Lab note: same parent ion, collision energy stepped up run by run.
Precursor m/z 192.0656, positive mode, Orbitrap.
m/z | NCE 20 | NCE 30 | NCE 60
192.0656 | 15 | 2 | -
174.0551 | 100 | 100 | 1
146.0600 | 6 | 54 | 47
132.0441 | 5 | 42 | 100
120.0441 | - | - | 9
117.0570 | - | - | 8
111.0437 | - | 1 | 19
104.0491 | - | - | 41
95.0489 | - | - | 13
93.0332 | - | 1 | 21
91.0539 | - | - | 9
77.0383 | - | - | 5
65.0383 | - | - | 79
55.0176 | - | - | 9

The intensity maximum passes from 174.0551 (C10H8NO2+) at low energy to 132.0441 (C8H6NO+) at high energy.
Q: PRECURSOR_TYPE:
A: [M+H]+
Q: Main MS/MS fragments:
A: 174.0551 C10H8NO2+; 146.0600 C9H8NO+; 132.0441 C8H6NO+; 104.0491 C7H6N+
Q: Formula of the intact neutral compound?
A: C10H9NO3
Q: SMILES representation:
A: O=C(O)CCc1nc2ccccc2o1
